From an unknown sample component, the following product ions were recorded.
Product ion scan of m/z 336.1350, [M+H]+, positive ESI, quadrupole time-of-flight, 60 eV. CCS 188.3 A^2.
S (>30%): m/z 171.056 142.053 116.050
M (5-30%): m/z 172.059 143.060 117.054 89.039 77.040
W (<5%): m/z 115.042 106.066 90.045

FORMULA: C19H17N3O3
GROUPS: carboxylic acid, amide, benzene ring, pyrazole
SMILES: O=C(O)CCc1ccc(NC(=O)c2ccn(-c3ccccc3)n2)cc1
NAME: 3-[4-(1-phenyl-1H-pyrazole-3-amido)phenyl]propanoic acid
